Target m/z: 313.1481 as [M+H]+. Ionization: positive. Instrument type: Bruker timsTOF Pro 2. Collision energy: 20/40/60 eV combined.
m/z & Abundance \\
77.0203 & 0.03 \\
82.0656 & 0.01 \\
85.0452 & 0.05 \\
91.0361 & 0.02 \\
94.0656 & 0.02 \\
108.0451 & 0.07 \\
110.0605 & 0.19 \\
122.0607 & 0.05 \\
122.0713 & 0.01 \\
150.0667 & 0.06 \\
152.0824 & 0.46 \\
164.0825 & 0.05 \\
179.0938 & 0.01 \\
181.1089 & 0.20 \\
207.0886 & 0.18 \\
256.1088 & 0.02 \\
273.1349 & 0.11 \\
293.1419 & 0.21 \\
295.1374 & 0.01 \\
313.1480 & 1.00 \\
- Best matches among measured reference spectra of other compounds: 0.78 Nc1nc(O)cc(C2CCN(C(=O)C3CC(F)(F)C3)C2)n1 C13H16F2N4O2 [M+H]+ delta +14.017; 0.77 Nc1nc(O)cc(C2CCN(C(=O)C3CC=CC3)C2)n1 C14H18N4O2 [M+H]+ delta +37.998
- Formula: C14H18F2N4O2
- Enter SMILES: Nc1nc(O)cc(C2CCN(C(=O)CC3CC(F)(F)C3)C2)n1
